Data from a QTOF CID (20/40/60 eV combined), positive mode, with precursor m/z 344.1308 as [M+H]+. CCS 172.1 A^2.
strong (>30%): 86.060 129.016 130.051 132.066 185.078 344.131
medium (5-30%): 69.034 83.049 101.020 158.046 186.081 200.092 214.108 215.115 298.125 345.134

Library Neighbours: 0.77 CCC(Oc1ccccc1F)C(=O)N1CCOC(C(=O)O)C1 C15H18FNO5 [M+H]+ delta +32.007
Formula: C16H19F2NO5
Fragments: 185.078 C10H11F2O+; 132.066 C5H10NO3+; 130.051 C5H8NO3+; 129.016 C6H3F2O+; 86.060 C4H8NO+
Smiles: CC(C)C(Oc1ccc(F)cc1F)C(=O)N1CCOC(C(=O)O)C1
